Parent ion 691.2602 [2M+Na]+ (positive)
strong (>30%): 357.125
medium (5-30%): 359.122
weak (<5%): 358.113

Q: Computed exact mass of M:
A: 334.1351
Q: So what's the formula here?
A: C17H22N2O3S
Q: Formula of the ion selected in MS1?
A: C34H44N4NaO6S2+
Q: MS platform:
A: Bruker timsTOF Pro 2
Q: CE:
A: 40 eV
Q: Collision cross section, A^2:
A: 259.1
